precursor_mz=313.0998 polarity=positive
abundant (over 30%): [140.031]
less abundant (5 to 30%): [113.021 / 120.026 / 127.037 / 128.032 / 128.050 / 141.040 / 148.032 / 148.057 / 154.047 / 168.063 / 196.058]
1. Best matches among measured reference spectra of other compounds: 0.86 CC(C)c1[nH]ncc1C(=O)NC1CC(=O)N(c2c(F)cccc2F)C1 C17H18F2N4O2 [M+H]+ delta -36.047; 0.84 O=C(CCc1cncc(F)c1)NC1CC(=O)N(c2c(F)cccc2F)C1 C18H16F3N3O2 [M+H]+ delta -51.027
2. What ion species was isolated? [M+H]+
3. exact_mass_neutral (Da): 312.0922
4. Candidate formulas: C9H20N4O4S2 (-0.2 ppm), C14H14F2N2O4 (+1.2 ppm), C10H16N8S2 (-4.5 ppm), C13H19ClF2O4 (-4.7 ppm), C13H22Cl2O4 (+9.6 ppm); 57 CHNOPSFCl formulas within 10 ppm
5. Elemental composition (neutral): C14H14F2N2O4
6. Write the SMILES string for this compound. CC(C(=O)O)C(=O)NC1CC(=O)N(c2c(F)cccc2F)C1
7. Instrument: Bruker timsTOF Pro 2
8. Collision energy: 60 eV
9. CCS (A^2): 165.3
